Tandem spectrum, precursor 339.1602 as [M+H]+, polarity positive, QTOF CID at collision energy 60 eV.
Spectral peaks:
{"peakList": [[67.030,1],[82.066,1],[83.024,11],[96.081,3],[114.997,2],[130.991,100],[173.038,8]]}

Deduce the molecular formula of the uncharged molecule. C14H22N6O2S
SMILES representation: CC(C)n1cc(S(=O)(=O)N2CCCC(n3ccnn3)CC2)cn1
